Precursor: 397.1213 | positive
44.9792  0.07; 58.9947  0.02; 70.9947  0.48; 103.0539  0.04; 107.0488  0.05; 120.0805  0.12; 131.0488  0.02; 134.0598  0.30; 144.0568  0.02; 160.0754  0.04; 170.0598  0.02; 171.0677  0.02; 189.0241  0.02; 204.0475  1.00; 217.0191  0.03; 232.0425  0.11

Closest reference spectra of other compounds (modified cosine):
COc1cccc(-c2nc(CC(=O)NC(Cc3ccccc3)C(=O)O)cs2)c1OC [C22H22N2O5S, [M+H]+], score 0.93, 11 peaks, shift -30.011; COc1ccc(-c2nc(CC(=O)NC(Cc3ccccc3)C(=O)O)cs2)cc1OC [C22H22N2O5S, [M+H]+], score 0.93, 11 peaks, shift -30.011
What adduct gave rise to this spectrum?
[M+H]+
Calculate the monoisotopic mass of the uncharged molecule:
396.1144
Formula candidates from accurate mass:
C21H20N2O4S (-0.9 ppm), C22H16N6S (-4.3 ppm), C18H27ClF2OS2 (-5.0 ppm); 91 CHNOPSFCl formulas within 5 ppm
Predicted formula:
C21H20N2O4S
Which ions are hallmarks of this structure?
120.0805 = phenylalanine immonium
SMILES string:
COc1ccccc1-c1nc(CC(=O)NC(Cc2ccccc2)C(=O)O)cs1
Instrument:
Orbitrap ID-X
Collision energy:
NCE 60%
